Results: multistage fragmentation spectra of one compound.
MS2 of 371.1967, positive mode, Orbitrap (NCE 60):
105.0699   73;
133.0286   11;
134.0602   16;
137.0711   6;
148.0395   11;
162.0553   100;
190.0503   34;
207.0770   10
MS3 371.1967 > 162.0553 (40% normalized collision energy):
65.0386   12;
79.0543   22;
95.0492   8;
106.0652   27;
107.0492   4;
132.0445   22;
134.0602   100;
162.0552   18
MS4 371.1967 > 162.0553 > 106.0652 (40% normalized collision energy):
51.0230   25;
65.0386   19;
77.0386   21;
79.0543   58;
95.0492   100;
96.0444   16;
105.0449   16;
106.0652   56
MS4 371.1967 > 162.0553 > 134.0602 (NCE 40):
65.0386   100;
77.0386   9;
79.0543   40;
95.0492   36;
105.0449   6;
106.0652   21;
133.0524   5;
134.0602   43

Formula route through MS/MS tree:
C21H27N2O4+ -(C12H19NO2)-> C9H8NO2+ -(C2O2)-> C7H8N+
C21H27N2O4+ -(C12H19NO2)-> C9H8NO2+ -(CO)-> C8H8NO+
Question: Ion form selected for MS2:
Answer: [M+H]+
Question: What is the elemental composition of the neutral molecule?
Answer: C21H26N2O4
Question: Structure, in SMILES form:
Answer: c12c(C(O)CNC(C)(C)Cc3ccccc3C)ccc(O)c1NC(=O)CO2
